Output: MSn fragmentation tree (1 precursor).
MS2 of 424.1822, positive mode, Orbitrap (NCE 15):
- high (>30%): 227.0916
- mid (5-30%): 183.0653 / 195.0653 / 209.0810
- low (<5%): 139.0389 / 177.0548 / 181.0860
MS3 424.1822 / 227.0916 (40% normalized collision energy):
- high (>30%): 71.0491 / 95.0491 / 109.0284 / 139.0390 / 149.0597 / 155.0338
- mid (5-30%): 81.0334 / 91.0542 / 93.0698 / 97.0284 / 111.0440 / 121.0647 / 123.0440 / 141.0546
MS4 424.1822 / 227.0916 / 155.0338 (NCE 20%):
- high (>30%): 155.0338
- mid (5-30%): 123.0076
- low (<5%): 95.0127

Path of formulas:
C17H30NO11+, minus C6H15NO6 gives C11H15O5+, minus C4H8O gives C7H7O4+
1. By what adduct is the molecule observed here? [M+NH4]+
2. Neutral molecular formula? C17H26O11
3. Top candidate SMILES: COC(=O)C1=COC(OC2OC(CO)C(O)C(O)C2O)C2C(C)OC(O)CC12
4. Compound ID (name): Morroniside
5. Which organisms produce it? Lonicera tatarica, Lonicera japonica, Cornus officinalis, among others
